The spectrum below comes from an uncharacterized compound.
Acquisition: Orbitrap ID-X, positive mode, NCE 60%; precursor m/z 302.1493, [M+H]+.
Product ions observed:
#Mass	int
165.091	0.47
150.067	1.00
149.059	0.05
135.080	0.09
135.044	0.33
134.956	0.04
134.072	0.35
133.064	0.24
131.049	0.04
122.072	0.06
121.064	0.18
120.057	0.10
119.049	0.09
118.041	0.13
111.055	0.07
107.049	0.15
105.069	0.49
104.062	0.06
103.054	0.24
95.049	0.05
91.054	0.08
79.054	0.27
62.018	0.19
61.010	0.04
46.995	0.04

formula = C16H19N3O3
groups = amide, methoxy, benzene ring
smiles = COc1ccc(CCNC(=O)c2cncc(C)n2)cc1OC
